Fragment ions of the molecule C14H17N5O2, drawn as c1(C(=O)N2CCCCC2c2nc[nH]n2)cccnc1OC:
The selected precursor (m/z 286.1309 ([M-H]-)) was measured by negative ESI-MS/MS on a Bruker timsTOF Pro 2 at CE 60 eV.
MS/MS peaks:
big peaks (over 30%): m/z 94.0302 [C5H4NO-],107.0491
mid-size peaks (5 to 30%): m/z 78.0351 [C5H4N-],81.0336 [C5H5O-],118.0405 [C6H4N3-],119.0251 [C6H3N2O-],134.0723 [C7H8N3-],177.0781 [C8H9N4O-]
Collision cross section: 168.3
